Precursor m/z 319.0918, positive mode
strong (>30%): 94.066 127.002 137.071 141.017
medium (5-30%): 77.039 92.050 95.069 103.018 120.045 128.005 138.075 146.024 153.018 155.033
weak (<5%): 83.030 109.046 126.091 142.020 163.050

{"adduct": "[M+H]+", "formula": "C16H15FN2O2S", "smiles": "NC(=O)c1cccc(NC(=O)CCSc2ccc(F)cc2)c1", "name": "3-{3-[(4-fluorophenyl)sulfanyl]propanamido}benzamide", "instrument": "Bruker timsTOF Pro 2", "collision_energy": "40 eV", "ccs": "172.8"}
